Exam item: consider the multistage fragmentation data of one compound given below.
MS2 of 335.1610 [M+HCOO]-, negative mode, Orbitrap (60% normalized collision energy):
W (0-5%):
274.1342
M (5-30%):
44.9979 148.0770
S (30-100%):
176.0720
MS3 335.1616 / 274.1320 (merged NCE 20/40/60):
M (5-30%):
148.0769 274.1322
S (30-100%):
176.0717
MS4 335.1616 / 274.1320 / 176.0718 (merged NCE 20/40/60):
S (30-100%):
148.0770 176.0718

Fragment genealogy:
C17H23N2O5-, minus C2H5O2 gives C15H18N2O3-, minus C5H8NO gives C10H10NO2-
Q: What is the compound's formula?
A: C16H22N2O3
Q: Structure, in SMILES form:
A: c1(OC)cc(C)c(NC(=O)C2CCCC(=O)N2)c(C)c1C
